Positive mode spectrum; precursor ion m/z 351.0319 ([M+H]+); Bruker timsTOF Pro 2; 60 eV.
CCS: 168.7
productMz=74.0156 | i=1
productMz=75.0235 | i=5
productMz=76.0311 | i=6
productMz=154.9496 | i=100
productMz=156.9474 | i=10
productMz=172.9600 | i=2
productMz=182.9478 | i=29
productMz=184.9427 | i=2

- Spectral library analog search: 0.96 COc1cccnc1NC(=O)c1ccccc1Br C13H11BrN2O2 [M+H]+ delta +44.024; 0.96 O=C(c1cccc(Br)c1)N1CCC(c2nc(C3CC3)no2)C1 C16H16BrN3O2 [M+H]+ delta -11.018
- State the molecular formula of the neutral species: C13H14BrF3N2O
- Which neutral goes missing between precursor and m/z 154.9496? C7H11F3N2O
- Groups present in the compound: amide; primary amine; benzene ring; piperidine; trifluoromethyl; aryl bromide
- Translate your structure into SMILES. NC1CCC(C(F)(F)F)N(C(=O)c2cccc(Br)c2)C1
